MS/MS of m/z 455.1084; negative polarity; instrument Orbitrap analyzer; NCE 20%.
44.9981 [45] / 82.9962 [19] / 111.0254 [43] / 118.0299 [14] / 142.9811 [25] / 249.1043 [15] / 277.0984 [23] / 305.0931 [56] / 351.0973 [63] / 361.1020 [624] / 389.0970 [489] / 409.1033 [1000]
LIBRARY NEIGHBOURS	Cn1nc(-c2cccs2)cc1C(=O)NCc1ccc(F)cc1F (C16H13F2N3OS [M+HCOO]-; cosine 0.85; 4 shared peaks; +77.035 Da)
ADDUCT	[M+HCOO]-
FORMULA	C22H19FN2O3S
RDBE	14
SMILES	O=C(COc1ccccc1F)Nc1ccc2c(c1)CN(C(=O)c1cccs1)CC2
